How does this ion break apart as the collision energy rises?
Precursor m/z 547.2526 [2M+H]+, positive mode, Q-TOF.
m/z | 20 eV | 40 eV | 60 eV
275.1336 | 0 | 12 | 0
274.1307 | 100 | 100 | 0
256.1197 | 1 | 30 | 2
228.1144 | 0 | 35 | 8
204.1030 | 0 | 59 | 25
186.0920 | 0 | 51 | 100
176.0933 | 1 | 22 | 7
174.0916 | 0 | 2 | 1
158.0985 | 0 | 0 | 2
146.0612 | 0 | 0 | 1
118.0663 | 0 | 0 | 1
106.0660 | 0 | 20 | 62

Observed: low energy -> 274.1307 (C13H16N5O2+) base peak; high energy -> 186.0920 (C12H12NO+) base peak.
FRAGMENTS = 274.1307 C13H16N5O2+, 256.1197 C13H14N5O+, 204.1030 C12H14NO2+, 186.0920 C12H12NO+, 176.0933 C8H10N5+, 106.0660 C7H8N+
FORMULA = C13H15N5O2
NAME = 1-hydroxy-N-{4-[(1H-1,2,3,4-tetrazol-5-yl)methyl]phenyl}cyclobutane-1-carboxamide
SMILES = O=C(Nc1ccc(Cc2nnn[nH]2)cc1)C1(O)CCC1
